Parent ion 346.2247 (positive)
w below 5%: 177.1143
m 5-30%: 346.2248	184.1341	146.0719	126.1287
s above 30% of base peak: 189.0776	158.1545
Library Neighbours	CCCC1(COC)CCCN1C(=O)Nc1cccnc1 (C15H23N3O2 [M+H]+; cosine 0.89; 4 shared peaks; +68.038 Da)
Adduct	[M+H]+
Candidate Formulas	C13H30F3N5S (+0.1 ppm), C18H27N5O2 (+2.7 ppm), C13H27F4N5O (+6.5 ppm), C15H31N5O2S (-7.0 ppm), C15H28F5N3 (-8.4 ppm); 18 CHNOPSFCl formulas within 10 ppm
Formula	C18H27N5O2
Fragments	189.0776 C9H9N4O+, 184.1341 C10H18NO2+, 158.1545 C9H20NO+
Rdbe	8
Name	2-(methoxymethyl)-2-propyl-N-(1-{[1,2,4]triazolo[4,3-a]pyridin-3-yl}ethyl)pyrrolidine-1-carboxamide
Smiles	c1cccc2nnc(C(C)NC(=O)N3CCCC3(CCC)COC)n12
Instrument	Bruker timsTOF Pro 2
Collision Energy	20 eV
Ccs	183.9
